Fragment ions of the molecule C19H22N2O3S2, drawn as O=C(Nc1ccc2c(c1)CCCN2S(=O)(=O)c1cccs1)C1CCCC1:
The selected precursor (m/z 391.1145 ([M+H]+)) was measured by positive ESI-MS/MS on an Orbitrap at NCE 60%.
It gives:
strong (>30%): 147.091 [C9H11N2+]
medium (5-30%): 149.023 132.068 130.065 [C9H8N+] 69.069 [C5H9+]
weak (<5%): 243.149 [C15H19N2O+] 148.099 [C9H12N2+] 132.080 [C9H10N+] 57.070 [C4H9+]
